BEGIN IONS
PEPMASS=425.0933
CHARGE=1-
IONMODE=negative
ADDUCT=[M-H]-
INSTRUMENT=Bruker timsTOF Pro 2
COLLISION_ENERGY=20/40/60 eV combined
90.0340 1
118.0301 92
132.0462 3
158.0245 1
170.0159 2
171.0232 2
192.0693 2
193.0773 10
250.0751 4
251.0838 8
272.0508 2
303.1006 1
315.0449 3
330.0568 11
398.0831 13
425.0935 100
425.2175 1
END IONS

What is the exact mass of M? 426.0998. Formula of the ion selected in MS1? C20H17N4O5S-. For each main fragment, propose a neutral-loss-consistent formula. 398.0831 C19H16N3O5S-; 330.0568 C15H12N3O4S-; 118.0301 C7H4NO-. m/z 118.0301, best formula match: C7H4NO-. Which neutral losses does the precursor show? CHN (hydrogen cyanide) to 398.0831. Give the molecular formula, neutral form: C20H18N4O5S. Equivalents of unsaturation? 14. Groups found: amide; aniline nitrogen; nitrile; sulfonamide; benzene ring. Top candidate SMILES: Cc1noc(NS(=O)(=O)c2ccc(NC(=O)COc3ccc(C#N)cc3)cc2)c1C.
